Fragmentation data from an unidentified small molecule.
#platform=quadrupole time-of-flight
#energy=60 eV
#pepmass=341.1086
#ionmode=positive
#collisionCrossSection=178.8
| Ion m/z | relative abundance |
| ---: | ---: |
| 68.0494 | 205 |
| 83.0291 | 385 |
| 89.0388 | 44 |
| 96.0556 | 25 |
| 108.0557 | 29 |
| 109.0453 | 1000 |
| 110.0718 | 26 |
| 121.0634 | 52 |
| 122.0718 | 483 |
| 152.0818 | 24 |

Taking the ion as [M+H]+, the neutral mass is 341.1086 - 1.0073 = 340.1013 Da.
Elemental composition C14H17FN4O3S (+2.3 ppm, RDBE 8), picked from 90 formulas within 10 ppm.
Going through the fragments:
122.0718 C6H8N3+, loss of C8H10FNO3S
109.0453 C7H6F+, loss of C7H12N4O3S; fluorobenzyl
89.0388 C7H5+, loss of C7H13FN4O3S
Annotated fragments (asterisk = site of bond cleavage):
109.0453 *c1cc(F)ccc1C
89.0388 *c1ccc(C)c(*)c1
The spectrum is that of 5-fluoro-2-methyl-N-{[5-(oxolan-3-yl)-4H-1,2,4-triazol-3-yl]methyl}benzene-1-sulfonamide, C14H17FN4O3S, SMILES Cc1ccc(F)cc1S(=O)(=O)NCc1nnc(C2CCOC2)[nH]1.
